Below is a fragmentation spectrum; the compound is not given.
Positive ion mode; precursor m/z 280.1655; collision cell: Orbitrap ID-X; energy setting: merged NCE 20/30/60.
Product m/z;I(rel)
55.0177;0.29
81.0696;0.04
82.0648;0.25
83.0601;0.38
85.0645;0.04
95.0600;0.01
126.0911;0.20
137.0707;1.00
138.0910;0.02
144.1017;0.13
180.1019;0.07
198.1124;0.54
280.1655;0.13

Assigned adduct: [M+H]+. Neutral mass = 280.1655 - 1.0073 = 279.1582 Da.
Mass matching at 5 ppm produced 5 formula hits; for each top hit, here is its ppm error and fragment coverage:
C14H21N3O3 -0.2 ppm, 100%
C9H22ClN7O +2.8 ppm, 61%
C8H22N7O2P +3.5 ppm, 48%
m/z 144.1017 is explained by C14H21N3O3 as C7H14NO2+; no subformula of C9H22ClN7O matches it.
Formula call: C14H21N3O3 | -0.2 ppm | RDBE 6
Assign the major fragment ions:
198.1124 C10H16NO3+, loss of C4H6N2
180.1019 C10H14NO2+, loss of C4H8N2O
144.1017 C7H14NO2+, loss of C7H8N2O
137.0707 C7H9N2O+, loss of C7H13NO2
126.0911 C7H12NO+, loss of C7H10N2O2
85.0645 C5H9O+, loss of C9H13N3O2
83.0601 C4H7N2+, loss of C10H15NO3
82.0648 C5H8N+, loss of C9H14N2O3
55.0177 C3H3O+, loss of C11H19N3O2
Proposed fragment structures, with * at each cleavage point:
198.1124 *CCC(=O)N1CCC(CC(=O)O)CC1
180.1019 *CCC(=O)N1CCC(CC(*)=O)CC1
144.1017 *N1CCC(CC(=O)O)CC1
137.0707 *C(=O)CCn1cc(C)cn1
The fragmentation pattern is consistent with Cc1cnn(CCC(=O)N2CCC(CC(=O)O)CC2)c1, formula C14H21N3O3.
